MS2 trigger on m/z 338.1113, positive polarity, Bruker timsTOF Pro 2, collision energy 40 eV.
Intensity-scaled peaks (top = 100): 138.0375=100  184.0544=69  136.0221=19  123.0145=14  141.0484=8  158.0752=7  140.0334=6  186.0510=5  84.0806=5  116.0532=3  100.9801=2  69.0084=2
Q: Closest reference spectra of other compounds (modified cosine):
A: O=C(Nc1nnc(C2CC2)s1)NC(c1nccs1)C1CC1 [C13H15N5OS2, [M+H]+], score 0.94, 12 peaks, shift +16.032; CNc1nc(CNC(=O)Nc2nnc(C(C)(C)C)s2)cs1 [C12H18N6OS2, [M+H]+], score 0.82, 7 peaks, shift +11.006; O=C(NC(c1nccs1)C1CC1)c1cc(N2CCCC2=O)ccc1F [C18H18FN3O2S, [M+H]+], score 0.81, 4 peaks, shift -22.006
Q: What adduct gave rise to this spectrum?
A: [M+H]+
Q: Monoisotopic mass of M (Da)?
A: 337.1031
Q: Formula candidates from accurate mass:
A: C10H22ClF2N3O3S (+0.5 ppm), C11H20FN5O2S2 (-0.7 ppm), C14H19N5OS2 (+2.7 ppm), C12H21FN3O3PS (+4.4 ppm); 72 CHNOPSFCl formulas within 10 ppm
Q: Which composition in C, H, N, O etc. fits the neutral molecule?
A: C14H19N5OS2
Q: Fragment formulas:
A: 184.0544 C7H10N3OS+, 138.0375 C7H8NS+, 136.0221 C7H6NS+
Q: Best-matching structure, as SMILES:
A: CCCCc1nnc(NC(=O)NC(c2nccs2)C2CC2)s1
Q: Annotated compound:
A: 3-(5-butyl-1,3,4-thiadiazol-2-yl)-1-[cyclopropyl(1,3-thiazol-2-yl)methyl]urea
